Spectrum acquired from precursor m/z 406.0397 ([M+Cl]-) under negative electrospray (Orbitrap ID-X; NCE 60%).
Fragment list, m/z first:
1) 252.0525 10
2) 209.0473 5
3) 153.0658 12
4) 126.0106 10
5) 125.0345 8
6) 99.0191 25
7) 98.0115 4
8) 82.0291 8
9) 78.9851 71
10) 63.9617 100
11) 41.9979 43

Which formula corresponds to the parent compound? C15H18ClN3O4S
Annotated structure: O=C(CN1CCN(c2cccc(Cl)c2)C1=O)NC1CCS(=O)(=O)C1
